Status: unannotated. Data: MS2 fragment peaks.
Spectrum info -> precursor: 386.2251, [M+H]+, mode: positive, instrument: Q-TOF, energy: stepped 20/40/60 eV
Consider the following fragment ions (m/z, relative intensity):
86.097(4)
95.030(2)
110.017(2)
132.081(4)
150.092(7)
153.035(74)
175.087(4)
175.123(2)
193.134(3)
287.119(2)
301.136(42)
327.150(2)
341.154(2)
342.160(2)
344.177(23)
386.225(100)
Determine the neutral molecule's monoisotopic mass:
385.2166
Label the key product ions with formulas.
344.177 C19H23FN3O2+, 301.136 C17H18FN2O2+, 153.035 C8H6FO2+
The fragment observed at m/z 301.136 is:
C17H18FN2O2+
Which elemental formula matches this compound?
C22H28FN3O2
Name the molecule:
2-fluoro-4-methoxy-N-{3-methyl-5-[4-(propan-2-yl)piperazin-1-yl]phenyl}benzamide
What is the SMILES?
COc1ccc(C(=O)Nc2cc(C)cc(N3CCN(C(C)C)CC3)c2)c(F)c1
